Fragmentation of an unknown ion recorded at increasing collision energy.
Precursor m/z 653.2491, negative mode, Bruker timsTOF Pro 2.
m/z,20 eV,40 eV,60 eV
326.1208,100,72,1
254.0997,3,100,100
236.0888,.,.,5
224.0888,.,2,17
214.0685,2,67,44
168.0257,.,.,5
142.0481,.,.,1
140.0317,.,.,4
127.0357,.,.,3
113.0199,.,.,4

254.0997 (C13H14F2NO2-) becomes the base peak at high energy, while 326.1208 (C16H18F2NO4-) holds that role at low energy.
{"adduct": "[2M-H]-", "formula": "C16H19F2NO4", "smiles": "c1(CN(CCC(=O)O)C(=O)CC2CCOC2)ccc(F)c(F)c1"}
